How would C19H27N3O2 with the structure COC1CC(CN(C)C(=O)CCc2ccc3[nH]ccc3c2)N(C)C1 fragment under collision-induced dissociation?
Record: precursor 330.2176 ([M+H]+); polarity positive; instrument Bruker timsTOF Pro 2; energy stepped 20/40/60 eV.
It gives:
330.219 100 C19H28N3O2+
128.108 41 C7H14NO+
130.066 30 C9H8N+
96.082 15 C6H10N+
298.192 4 C18H24N3O+
159.150 4 C8H19N2O+
94.066 4 C6H8N+
CCS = 176.2
